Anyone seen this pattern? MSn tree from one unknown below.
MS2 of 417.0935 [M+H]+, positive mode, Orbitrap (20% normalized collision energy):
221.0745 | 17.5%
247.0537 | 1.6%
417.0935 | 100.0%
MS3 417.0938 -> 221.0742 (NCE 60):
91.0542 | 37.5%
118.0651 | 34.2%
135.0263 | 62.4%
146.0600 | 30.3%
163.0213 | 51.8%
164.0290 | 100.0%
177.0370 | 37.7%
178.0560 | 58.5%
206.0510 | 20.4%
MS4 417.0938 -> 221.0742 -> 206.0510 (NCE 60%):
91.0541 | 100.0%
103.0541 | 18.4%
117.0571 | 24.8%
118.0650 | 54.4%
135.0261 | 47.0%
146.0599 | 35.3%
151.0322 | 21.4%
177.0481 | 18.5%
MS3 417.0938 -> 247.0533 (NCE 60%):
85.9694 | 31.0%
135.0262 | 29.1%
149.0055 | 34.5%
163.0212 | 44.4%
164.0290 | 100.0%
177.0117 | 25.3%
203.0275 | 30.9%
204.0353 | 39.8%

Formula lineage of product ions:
C20H21N2O4S2+ -(C9H8O3S)-> C11H13N2OS+ -(CH3)-> C10H10N2OS+
C20H21N2O4S2+ -(C8H10O2S)-> C12H11N2O2S+
- Molecular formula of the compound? C20H20N2O4S2
- Best-matching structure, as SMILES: c1(OC)ccc(-c2nc(NC(=O)CS(=O)(=O)c3ccc(C)cc3)sc2C)cc1
